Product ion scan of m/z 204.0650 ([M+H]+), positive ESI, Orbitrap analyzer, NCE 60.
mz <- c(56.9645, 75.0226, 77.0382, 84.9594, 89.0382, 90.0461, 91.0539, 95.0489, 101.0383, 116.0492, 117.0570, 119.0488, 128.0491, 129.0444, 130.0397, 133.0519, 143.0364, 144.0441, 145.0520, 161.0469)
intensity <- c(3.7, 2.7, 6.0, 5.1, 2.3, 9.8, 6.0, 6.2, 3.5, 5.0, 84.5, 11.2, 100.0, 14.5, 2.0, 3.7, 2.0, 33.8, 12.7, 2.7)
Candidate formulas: C9H11F2NS (-1.5 ppm), C6H10ClN5O (+1.7 ppm), C5H10N5O2P (+2.5 ppm), C11H9NO3 (-2.6 ppm), C6H9F4NO2 (+3.9 ppm). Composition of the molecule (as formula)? C11H9NO3. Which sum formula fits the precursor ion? C11H10NO3+. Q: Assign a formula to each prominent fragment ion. 144.0441 C9H6NO+; 128.0491 C9H6N+; 117.0570 C8H7N+. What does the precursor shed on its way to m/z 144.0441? C2H4O2. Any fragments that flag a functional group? 77.0382 = phenyl. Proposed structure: COc1cnc2ccccc2c1C(=O)O.
